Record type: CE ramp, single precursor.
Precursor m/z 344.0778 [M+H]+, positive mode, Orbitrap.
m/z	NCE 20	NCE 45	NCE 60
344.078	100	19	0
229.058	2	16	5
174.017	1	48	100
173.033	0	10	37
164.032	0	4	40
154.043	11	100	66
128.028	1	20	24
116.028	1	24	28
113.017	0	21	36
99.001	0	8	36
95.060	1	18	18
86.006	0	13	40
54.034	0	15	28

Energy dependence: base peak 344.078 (C13H13F3N5OS+) at low CE -> 174.017 (C7H3F3NO+) at high CE.
Which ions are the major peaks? 229.058 C10H8F3N2O+; 174.017 C7H3F3NO+; 173.033 C7H4F3N2+; 154.043 C6H8N3S+; 128.028 C4H6N3S+; 116.028 C3H6N3S+; 113.017 C4H5N2S+; 99.001 C3H3N2S+. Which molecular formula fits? C13H12F3N5OS. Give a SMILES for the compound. O=C(NC1CN(c2nnc(C)s2)C1)c1ccc(C(F)(F)F)nc1. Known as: N-[1-(5-Methyl-1,3,4-thiadiazol-2-yl)azetidin-3-yl]-6-(trifluoromethyl)pyridine-3-carboxamide.
